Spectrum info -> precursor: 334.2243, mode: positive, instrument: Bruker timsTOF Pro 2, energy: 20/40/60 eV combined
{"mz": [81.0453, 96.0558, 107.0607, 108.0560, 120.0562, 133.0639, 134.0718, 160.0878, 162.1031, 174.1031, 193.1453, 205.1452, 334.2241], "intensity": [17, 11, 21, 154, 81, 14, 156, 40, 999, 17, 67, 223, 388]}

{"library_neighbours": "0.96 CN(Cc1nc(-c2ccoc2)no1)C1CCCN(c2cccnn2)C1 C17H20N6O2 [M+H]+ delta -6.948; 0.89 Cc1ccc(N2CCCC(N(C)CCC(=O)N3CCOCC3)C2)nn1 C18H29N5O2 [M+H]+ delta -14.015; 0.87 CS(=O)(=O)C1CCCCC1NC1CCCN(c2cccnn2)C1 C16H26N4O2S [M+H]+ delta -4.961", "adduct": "[M+H]+", "candidate_formulas": "C17H27N5O2 (+1.6 ppm), C12H27F4N5O (+5.6 ppm), C16H31NO6 (+5.7 ppm), C14H31N5O2S (-8.5 ppm); 13 CHNOPSFCl formulas within 10 ppm", "formula": "C17H27N5O2", "fragments": "205.1452 C11H17N4+, 193.1453 C10H17N4+, 162.1031 C9H12N3+, 160.0878 C9H10N3+, 134.0718 C7H8N3+, 120.0562 C6H6N3+, 108.0560 C5H6N3+", "smiles": "CN(CCC(=O)N1CCOCC1)C1CCCN(c2cccnn2)C1"}
